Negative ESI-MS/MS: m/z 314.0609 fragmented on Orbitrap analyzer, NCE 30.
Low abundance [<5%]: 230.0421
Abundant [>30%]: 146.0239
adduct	[M-H]-
neutral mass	315.0678
candidate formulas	C15H13N3O3S (+1.3 ppm), C13H15FNO5P (+3.1 ppm), C10H14ClN7OS (+4.0 ppm); 32 CHNOPSFCl formulas within 5 ppm
formula	C15H13N3O3S
smiles	O=C(CCCN1C(=O)c2ccccc2C1=O)Nc1nccs1
